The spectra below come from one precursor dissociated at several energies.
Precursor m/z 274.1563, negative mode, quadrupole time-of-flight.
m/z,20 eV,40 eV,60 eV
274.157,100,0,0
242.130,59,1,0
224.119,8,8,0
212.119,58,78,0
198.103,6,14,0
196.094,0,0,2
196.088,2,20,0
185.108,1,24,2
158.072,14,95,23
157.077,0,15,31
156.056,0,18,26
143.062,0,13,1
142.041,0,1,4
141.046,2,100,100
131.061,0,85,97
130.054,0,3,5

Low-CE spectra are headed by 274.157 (C15H20N3O2-); high-CE spectra are headed by 141.046 (C9H5N2-).
1. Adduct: [M-H]-
2. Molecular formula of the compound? C15H21N3O2
3. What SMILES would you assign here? COCC(C)(CCO)Nc1ncnc2c(C)cccc12
4. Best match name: 4-methoxy-3-methyl-3-[(8-methylquinazolin-4-yl)amino]butan-1-ol
